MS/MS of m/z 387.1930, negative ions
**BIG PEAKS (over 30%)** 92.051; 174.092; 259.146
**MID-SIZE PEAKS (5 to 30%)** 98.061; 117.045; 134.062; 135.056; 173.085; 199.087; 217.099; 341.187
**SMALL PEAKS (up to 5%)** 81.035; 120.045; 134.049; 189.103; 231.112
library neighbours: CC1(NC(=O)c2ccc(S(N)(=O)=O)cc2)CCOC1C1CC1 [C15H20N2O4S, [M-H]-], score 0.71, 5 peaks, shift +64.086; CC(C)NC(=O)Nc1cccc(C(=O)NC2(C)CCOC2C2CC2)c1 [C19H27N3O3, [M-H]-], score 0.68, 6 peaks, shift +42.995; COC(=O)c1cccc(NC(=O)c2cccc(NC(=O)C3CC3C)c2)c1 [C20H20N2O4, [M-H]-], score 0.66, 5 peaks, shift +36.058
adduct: [M+HCOO]-
neutral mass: 342.1943
formula: C20H26N2O3
fragments: 341.187 C20H25N2O3-, 259.146 C15H19N2O2-, 174.092 C11H12NO-, 173.085 C11H11NO-, 135.056 C7H7N2O-, 117.045 C7H5N2-, 98.061 C5H8NO-, 92.051 C6H6N-
smiles: O1CCC(C)(NC(=O)c2cccc(NC(=O)C3CC3C)c2)C1C1CC1
instrument: Bruker timsTOF Pro 2
collision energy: 60 eV
ccs: 200.4
